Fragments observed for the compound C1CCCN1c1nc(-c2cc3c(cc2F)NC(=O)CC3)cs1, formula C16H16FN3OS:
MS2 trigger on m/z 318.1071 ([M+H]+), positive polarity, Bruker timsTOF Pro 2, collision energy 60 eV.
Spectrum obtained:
strong (>30%): 161.0636 178.0669 180.0279 189.0587 190.0669 276.0601 [C13H11FN3OS+]
medium (5-30%): 150.0717 160.0565 162.0699 166.0130 173.0294 [C10H7NS+] 192.0288 [C10H7FNS+] 193.0355 [C10H8FNS+] 200.0422 220.0273 221.0297 [C14H7NS+] 222.0387 234.0470 249.0477 262.0551 [C16H10N2S+]
